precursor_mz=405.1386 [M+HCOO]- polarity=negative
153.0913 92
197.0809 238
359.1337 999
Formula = C16H24O9
Fragments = 359.1337 C16H23O9-, 197.0809 C10H13O4-, 153.0913 C9H13O2-
Neutral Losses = CH2O2 (formic acid from the adduct) to 359.1337
Class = Lipids and lipid-like molecules > Prenol lipids > Terpene glycosides
Smiles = CC1CCC2C(C(=O)O)=COC(OC3OC(CO)C(O)C(O)C3O)C12
Name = 8-Epideoxyloganic acid
Instrument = Orbitrap ID-X
Collision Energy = NCE 20%
